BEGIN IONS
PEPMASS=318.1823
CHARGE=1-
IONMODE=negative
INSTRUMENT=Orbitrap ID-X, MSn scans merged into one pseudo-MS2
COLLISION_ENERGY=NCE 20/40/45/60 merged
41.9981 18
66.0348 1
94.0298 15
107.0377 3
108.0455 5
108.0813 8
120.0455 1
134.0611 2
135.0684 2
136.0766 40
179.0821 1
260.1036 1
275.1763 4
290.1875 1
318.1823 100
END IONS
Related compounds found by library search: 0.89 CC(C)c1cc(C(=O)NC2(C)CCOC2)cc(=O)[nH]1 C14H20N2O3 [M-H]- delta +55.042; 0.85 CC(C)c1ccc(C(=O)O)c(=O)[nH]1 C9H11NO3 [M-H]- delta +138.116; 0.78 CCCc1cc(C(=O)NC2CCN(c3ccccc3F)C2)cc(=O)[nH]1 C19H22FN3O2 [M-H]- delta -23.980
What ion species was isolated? [M-H]-
Give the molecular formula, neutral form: C17H25N3O3
Anything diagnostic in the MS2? 41.9981 = cyanate
Assigned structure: CC(C)CC1C(=O)NCCN1C(=O)c1cc(C(C)C)[nH]c(=O)c1
